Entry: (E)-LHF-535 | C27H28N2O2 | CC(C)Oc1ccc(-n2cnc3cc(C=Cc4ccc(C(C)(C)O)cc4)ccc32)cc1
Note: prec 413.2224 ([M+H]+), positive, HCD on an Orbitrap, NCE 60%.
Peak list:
Masse 67.0542 Int. 3 (C5H7+)
Masse 79.0542 Int. 9 (C6H7+)
Masse 81.0698 Int. 4
Masse 93.0698 Int. 13 (C7H9+)
Masse 107.0856 Int. 11 (C8H11+)
Masse 128.0620 Int. 7 (C10H8+)
Masse 135.1169 Int. 88 (C10H15+)
Masse 143.0856 Int. 6 (C11H11+)
Masse 211.0868 Int. 4 (C13H11N2O+)
Masse 219.1043 Int. 2
Masse 223.0871 Int. 13
Masse 224.0948 Int. 8
Masse 235.0871 Int. 8 (C15H11N2O+)
Masse 311.1187 Int. 2 (C21H15N2O+)
Masse 337.1341 Int. 4 (C23H17N2O+)
Masse 353.1652 Int. 100 (C24H21N2O+)
Masse 355.1442 Int. 9 (C23H19N2O2+)
Masse 371.1758 Int. 7 (C24H23N2O2+)
